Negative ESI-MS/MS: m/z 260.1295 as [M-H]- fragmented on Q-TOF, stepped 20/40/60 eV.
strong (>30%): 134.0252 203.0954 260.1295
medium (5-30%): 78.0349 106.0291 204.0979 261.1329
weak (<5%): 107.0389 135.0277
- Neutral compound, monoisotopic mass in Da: 261.1365
- Possible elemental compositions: C15H19NO3 (+1.1 ppm), C12H20FNO4 (-3.3 ppm), C9H20N5O2P (+5.0 ppm); 9 CHNOPSFCl formulas within 10 ppm
- Composition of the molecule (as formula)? C15H19NO3
- Precursor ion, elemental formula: C15H18NO3-
- What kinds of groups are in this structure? amide; benzene ring
- Which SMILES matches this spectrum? O=C(Nc1ccc(OC2COC2)cc1)C1CCCC1
